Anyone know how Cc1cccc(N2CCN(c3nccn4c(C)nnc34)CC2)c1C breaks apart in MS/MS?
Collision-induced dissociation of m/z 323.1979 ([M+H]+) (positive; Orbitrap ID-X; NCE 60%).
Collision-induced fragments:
67.029 3
81.044 7 C4H5N2+
94.040 10
105.070 3 C8H9+
108.055 26
118.065 2 C8H8N+
126.066 4
131.073 4 C9H9N+
132.081 11 C9H10N+
133.088 32 C9H11N+
134.058 3 C6H6N4+
135.066 64 C6H7N4+
146.096 4 C10H12N+
148.112 16 C10H14N+
149.082 10
176.093 100 C8H10N5+
202.109 9 C10H12N5+
